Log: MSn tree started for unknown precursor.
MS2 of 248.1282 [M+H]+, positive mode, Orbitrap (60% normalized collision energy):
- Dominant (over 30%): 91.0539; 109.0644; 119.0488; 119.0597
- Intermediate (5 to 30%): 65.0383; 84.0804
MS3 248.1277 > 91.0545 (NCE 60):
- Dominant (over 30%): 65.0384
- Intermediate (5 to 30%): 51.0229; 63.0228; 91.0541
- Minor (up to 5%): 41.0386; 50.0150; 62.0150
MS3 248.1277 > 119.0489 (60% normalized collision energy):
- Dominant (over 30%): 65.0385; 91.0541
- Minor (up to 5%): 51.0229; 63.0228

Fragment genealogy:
C14H18NO3+ -(C7H11NO3)-> C7H7+
C14H18NO3+ -(C6H11NO2)-> C8H7O+
{"formula": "C14H17NO3", "name": "1-(4-METHYLBENZOYL)PIPERIDINE-2-CARBOXYLIC ACID", "smiles": "Cc1ccc(C(=O)N2CCCCC2C(=O)O)cc1"}
